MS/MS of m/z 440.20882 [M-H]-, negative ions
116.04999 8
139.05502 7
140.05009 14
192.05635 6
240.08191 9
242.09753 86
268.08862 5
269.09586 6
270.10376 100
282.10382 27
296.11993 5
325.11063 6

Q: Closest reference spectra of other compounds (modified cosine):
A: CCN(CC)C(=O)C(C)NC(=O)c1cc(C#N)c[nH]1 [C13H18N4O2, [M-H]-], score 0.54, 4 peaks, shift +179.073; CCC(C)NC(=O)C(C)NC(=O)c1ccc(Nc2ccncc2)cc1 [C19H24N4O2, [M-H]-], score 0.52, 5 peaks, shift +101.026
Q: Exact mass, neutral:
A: 441.2165
Q: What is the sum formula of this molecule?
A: C26H27N5O2
Q: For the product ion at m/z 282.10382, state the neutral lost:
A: C7H14N2O2
Q: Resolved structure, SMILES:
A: c1ccccc1-c1cc(C(=O)NCCCN2CCOCC2)c2c(-c3ccccc3)[nH]nc2n1
Q: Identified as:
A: N-[3-(MORPHOLIN-4-YL)PROPYL]-3,6-DIPHENYL-2H-PYRAZOLO[3,4-B]PYRIDINE-4-CARBOXAMIDE
Q: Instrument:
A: Orbitrap ID-X
Q: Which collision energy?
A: NCE 75%
